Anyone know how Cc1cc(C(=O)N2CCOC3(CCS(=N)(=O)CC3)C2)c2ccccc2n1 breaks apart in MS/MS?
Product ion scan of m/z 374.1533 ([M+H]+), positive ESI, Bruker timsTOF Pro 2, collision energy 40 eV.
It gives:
mass Intensity Annotation
142.0653 495 C10H8N+
143.0729 275 C10H9N+
144.0804 168 C10H10N+
170.0605 1000 C11H8NO+
170.0978 37
199.0869 39 C12H11N2O+
199.1231 35 C13H15N2+
213.1043 78
225.1034 38 C14H13N2O+
281.1294 69 C17H17N2O2+
309.1612 105 C19H21N2O2+
374.1536 144 C19H24N3O3S+
Collision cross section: 194.6
